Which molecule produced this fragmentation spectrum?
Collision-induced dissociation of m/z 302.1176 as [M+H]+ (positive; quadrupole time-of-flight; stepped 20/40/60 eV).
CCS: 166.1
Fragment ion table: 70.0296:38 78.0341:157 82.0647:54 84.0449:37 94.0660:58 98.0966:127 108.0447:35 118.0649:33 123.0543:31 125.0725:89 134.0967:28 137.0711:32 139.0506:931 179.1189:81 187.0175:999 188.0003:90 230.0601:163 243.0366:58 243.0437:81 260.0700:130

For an [M+H]+ ion, the uncharged species has mass 302.1176 - 1.0073 = 301.1103 Da.
Accurate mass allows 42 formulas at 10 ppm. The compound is C12H19N3O4S (+2.3 ppm, 5 rings plus double bonds).
Consistent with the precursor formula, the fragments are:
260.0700 C9H14N3O4S+, loss of C3H6
243.0437 C9H11N2O4S+, loss of C3H9N
230.0601 C8H12N3O3S+, loss of C4H8O
187.0175 C6H7N2O3S+, loss of C6H13NO
125.0725 C6H9N2O+, loss of C6H11NO3S
98.0966 C6H12N+, loss of C6H8N2O4S
94.0660 C6H8N+, loss of C6H12N2O4S
82.0647 C5H8N+, loss of C7H12N2O4S
78.0341 C5H4N+, loss of C7H16N2O4S
Possible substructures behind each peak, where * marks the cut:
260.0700 *C(*)N(CCO)S(=O)(=O)c1cc(C(N)=O)n(C)c1
230.0601 *CCN(*)S(=O)(=O)c1cc(C(N)=O)n(C)c1
187.0175 *S(=O)(=O)c1cc(C(N)=O)n(C)c1
125.0725 *c1cc(C(N)=O)n(C)c1
Final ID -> Cn1cc(S(=O)(=O)N(CCO)C2CCC2)cc1C(N)=O | C12H19N3O4S
